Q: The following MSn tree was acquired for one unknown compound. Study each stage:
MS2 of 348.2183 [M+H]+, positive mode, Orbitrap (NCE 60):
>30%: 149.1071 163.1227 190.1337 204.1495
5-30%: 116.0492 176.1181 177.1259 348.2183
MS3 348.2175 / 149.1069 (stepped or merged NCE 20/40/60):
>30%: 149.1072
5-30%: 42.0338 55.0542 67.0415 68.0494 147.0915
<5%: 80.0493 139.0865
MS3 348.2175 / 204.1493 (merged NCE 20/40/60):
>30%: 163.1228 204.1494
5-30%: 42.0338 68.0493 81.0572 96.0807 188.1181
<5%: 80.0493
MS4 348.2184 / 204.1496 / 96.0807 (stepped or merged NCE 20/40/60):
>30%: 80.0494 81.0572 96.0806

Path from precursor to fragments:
C21H26N5+, minus C12H13N3 gives C9H13N2+
C21H26N5+, minus C9H8N2 gives C12H18N3+
1. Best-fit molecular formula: C21H25N5
2. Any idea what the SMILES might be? Cc1nc(C2CC2)nc(N2CCN(Cc3ccc(C#N)cc3)CC2)c1C
